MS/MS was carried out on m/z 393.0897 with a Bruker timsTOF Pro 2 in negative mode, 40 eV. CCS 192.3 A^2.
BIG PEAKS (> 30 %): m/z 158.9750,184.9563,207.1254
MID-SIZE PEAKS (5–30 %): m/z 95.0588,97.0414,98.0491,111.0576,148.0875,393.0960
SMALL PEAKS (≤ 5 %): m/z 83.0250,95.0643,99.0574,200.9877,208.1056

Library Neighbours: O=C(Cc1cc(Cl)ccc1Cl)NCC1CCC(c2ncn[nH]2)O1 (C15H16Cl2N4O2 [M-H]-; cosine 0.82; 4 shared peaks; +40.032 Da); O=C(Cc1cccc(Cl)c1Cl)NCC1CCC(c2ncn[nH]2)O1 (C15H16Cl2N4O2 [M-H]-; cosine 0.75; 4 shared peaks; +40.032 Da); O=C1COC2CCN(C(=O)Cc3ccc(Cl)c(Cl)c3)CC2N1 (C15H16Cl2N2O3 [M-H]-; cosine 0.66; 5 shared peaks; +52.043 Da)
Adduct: [M-H]-
Candidate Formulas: C18H20Cl2N4O2 (+1.6 ppm), C16H15F5N2O4 (+4.5 ppm), C12H20ClF4N4O2P (+5.4 ppm), C16H19Cl2F3N4 (+7.8 ppm), C23H17F2O2P (+9.0 ppm); 193 CHNOPSFCl formulas within 10 ppm
Formula: C18H20Cl2N4O2
Fragments: 207.1254 C10H15N4O-, 200.9877 C9H7Cl2O-, 184.9563 C8H3Cl2O-, 148.0875 C8H10N3-, 111.0576 C5H7N2O-, 99.0574 C4H7N2O-, 98.0491 C4H6N2O-, 97.0414 C4H5N2O-
Smiles: CC(=O)NC1CN(C(=O)Cc2cc(Cl)ccc2Cl)CC1c1ccnn1C
